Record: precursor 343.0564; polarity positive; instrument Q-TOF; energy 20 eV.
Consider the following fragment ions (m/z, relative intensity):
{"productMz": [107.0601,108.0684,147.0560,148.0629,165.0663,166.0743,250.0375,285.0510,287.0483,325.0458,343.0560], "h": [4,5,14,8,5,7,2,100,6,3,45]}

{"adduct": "[M+H]+", "neutral_mass": "342.0486", "candidate_formulas": "C14H12F2N2O4S (+1.6 ppm), C7H7ClF4N10 (+3.3 ppm), C10H11N6O6P (+4.0 ppm), C15H13F2O5P (+6.6 ppm), C14H9F3N2O5 (+8.1 ppm); 127 CHNOPSFCl formulas within 10 ppm", "formula": "C14H12F2N2O4S", "fragments": "287.0483 C14H11N2O3S+; 285.0510 C12H11F2N2O2S+; 148.0629 C8H8N2O+", "groups": "amide, alcohol, aniline nitrogen, sulfonamide, benzene ring, aryl fluoride", "smiles": "O=C(CO)Nc1cccc(NS(=O)(=O)c2ccc(F)c(F)c2)c1"}
